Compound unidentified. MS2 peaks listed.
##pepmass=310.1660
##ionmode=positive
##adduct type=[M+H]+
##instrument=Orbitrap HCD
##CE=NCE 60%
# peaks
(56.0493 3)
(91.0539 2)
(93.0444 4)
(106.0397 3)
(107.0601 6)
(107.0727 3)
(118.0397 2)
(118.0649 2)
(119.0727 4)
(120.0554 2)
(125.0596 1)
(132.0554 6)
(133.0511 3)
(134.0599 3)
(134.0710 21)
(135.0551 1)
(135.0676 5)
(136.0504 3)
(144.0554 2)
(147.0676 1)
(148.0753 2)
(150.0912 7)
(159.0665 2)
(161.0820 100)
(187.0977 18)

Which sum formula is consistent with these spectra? C17H19N5O. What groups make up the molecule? methoxy, aniline nitrogen, benzene ring, piperazine, pyrazole. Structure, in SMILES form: N1(c2nccn3nccc23)CCN(c2cccc(OC)c2)CC1.
